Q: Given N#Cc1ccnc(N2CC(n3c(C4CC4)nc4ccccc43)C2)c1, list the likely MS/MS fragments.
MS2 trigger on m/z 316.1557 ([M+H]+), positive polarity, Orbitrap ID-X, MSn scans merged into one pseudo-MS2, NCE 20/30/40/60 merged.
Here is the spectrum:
**30-100%** 316.157; 158.071; 121.039; 103.029; 76.018
**5-30%** 259.108; 185.107; 169.076; 130.040; 120.055; 105.070; 75.010
**0-5%** 156.056; 77.038; 51.023
